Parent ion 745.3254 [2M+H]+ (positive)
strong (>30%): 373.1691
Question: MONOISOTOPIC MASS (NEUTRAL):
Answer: 372.1598
Question: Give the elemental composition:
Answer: C19H21FN4O3
Question: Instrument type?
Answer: Bruker timsTOF Pro 2
Question: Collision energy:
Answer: 20 eV
Question: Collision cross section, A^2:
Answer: 273.1
